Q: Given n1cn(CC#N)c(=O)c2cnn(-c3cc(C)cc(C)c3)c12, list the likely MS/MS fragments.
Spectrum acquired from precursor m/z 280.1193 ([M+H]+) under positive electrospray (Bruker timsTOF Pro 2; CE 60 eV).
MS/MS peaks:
high (>30%) | 77.0384	79.0542	91.0544	103.0544	115.0550	117.0572	130.0648	142.0656	159.0915	170.0725	171.0782
